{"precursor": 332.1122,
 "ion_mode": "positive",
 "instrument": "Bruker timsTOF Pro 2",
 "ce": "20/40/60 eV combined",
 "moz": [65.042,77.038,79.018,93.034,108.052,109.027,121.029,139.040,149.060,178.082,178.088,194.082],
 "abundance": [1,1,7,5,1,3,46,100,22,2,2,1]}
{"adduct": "[M+H]+", "neutral_mass": "331.1056", "candidate_formulas": "C13H21F4NS2 (-0.7 ppm), C17H17NO6 (-2.0 ppm), C13H13F4N5O (-2.1 ppm), C11H21ClF2N3O2P (+6.4 ppm); 62 CHNOPSFCl formulas within 10 ppm", "formula": "C17H17NO6", "fragments": "149.060 C9H9O2+; 139.040 C7H7O3+; 121.029 C7H5O2+", "smiles": "O1c2ccccc2OC(C(=O)NCc2cc(C(=O)O)c(C)o2)C1C", "name": "2-methyl-5-{[(3-methyl-2,3-dihydro-1,4-benzodioxin-2-yl)formamido]methyl}furan-3-carboxylic acid"}
